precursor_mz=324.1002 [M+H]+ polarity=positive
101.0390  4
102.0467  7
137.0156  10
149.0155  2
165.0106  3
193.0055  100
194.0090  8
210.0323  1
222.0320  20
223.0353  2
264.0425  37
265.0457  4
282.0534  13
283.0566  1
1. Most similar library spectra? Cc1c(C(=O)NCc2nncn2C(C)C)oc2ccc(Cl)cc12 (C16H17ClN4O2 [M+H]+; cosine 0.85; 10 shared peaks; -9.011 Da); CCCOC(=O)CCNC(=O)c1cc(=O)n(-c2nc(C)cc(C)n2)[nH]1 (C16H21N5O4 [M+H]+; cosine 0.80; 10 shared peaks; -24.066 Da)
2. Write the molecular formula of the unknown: C16H18ClNO4
3. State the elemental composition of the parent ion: C16H19ClNO4+
4. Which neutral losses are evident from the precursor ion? C3H6 (propene) to 282.0534
5. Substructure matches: ester; amide; benzene ring; furan; aryl chloride
6. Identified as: propan-2-yl 3-[(5-chloro-3-methyl-1-benzofuran-2-yl)formamido]propanoate
7. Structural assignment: Cc1c(C(=O)NCCC(=O)OC(C)C)oc2ccc(Cl)cc12
8. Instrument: Bruker timsTOF Pro 2
9. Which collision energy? 20/40/60 eV combined
10. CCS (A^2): 178.8
